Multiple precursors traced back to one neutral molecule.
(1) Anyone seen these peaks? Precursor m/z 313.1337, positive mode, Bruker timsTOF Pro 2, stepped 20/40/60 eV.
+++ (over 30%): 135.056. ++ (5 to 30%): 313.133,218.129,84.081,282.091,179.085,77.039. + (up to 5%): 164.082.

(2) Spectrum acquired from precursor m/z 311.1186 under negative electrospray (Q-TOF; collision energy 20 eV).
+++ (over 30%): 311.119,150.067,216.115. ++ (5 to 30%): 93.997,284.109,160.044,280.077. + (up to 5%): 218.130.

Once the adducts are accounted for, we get 312.1264 from 313.1337 as [M+H]+, 312.1259 from 311.1186 as [M-H]-.
- What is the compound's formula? C13H20N4O3S
- Which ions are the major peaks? from the [M+H]+ precursor, 282.091 C12H16N3O3S+; 218.129 C12H16N3O+; 179.085 C6H15N2O2S+; 135.056 C7H7N2O+; 84.081 C5H10N+
- Compound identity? 1-{1H,4H,5H,6H-cyclopenta[c]pyrazole-3-carbonyl}-N-methylpiperidine-3-sulfonamide
- Give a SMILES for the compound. CNS(=O)(=O)C1CCCN(C(=O)c2n[nH]c3c2CCC3)C1
